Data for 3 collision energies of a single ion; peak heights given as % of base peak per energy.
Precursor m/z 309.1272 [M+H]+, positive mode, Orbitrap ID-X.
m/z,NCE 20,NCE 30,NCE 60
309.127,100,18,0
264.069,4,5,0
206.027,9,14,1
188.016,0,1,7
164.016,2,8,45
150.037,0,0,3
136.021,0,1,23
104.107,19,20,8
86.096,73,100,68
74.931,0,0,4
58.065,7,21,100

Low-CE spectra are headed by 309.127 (C15H21N2O3S+); high-CE spectra are headed by 58.065 (C3H8N+).
Anyone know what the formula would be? C15H20N2O3S. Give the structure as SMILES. CN(C)CCCOC(=O)CC1Sc2ccccc2NC1=O.
